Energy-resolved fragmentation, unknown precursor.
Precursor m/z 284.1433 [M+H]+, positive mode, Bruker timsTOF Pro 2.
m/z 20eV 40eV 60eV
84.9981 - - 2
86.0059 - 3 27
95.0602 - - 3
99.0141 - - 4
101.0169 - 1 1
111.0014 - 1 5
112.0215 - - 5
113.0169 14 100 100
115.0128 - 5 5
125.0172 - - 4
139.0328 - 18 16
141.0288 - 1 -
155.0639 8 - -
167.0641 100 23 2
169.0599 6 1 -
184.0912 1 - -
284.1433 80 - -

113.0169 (C4H5N2S+) becomes the base peak at high energy, while 167.0641 (C8H11N2S+) holds that role at low energy.
Question: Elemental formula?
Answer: C13H21N3O2S
Question: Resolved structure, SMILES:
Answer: OCC1(NC2CCN(c3nccs3)CC2)CCOC1
